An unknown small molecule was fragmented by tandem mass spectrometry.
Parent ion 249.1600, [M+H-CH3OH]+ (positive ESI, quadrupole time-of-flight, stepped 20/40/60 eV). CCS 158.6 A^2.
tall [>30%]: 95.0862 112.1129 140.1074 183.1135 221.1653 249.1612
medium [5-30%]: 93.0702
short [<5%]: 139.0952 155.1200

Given [M+H-CH3OH]+, one obtains M = 249.1600 + 31.0189 = 280.1789 Da.
With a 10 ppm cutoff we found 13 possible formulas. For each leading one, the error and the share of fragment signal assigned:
C15H24N2O3 +0.9 ppm, 99%
C12H25FN2O4 -3.2 ppm, 85%
C9H25N6O2P +4.6 ppm, 99%
C8H21FN8O2 +6.4 ppm, 99%
Parsimony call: C15H24N2O3 (+0.9 ppm, RDBE 5) beats C9H25N6O2P, which covers the fragments equally but needs more heteroatom kinds.
Taking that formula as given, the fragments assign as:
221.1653 C13H21N2O+, loss of carbon monoxide (CO)
183.1135 C9H15N2O2+, loss of C5H6
140.1074 C8H14NO+, loss of C6H7NO
112.1129 C7H14N+, loss of C7H7NO2
95.0862 C7H11+, loss of C7H10N2O2
Structural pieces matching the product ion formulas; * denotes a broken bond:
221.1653 *C1(CNC(=O)NC2CC=CC2)CCCCC1
183.1135 *NC(=O)NCC1(C(*)=O)CCCCC1
112.1129 *NCC1(*)CCCCC1
95.0862 *CC1(*)CCCCC1
Final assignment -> methyl 1-({[(cyclopent-3-en-1-yl)carbamoyl]amino}methyl)cyclohexane-1-carboxylate, C15H24N2O3, COC(=O)C1(CNC(=O)NC2CC=CC2)CCCCC1
